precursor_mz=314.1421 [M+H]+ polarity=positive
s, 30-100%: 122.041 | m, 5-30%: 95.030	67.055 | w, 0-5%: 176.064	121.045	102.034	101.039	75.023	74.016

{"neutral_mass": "313.1339", "candidate_formulas": "C13H17F2N5O2 (-0.7 ppm), C16H16FN5O (+3.0 ppm), C12H21F2NO6 (+3.6 ppm), C11H16F5N5 (+7.1 ppm), C15H24ClN3S (-10.0 ppm); 33 CHNOPSFCl formulas within 10 ppm", "formula": "C16H16FN5O", "smiles": "N#CC1(C(=O)NCc2nc(-c3ccc(F)cc3)n[nH]2)CCCC1", "instrument": "Bruker timsTOF Pro 2", "collision_energy": "60 eV", "ccs": "178.9"}
